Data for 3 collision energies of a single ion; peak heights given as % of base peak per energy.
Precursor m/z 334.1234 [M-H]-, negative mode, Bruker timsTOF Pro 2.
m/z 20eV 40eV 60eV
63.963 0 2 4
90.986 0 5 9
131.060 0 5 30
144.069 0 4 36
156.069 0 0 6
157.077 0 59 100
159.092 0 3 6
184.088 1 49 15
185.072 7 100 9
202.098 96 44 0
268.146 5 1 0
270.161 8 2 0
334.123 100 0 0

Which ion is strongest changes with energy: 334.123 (C16H20N3O3S-) at the low end, 157.077 (C10H9N2-) at the high end.
Question: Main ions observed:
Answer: 202.098 C11H12N3O-, 185.072 C11H9N2O-, 184.088 C11H10N3-, 157.077 C10H9N2-, 131.060 C8H7N2-
Question: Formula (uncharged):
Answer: C16H21N3O3S
Question: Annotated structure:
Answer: c1ccc2[nH]c(CCC(=O)NCC3CCCS3(=O)=O)nc2c1C
